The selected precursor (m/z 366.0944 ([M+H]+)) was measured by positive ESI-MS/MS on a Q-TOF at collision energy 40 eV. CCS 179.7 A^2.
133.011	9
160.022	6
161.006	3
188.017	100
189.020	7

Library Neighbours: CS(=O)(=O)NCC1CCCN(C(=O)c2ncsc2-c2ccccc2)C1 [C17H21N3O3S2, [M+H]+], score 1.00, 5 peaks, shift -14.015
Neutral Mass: 365.0868
Formula: C16H19N3O3S2
Fragments: 188.017 C10H6NOS+; 160.022 C9H6NS+
Smiles: CCNS(=O)(=O)C1CCN(C(=O)c2ncsc2-c2ccccc2)C1
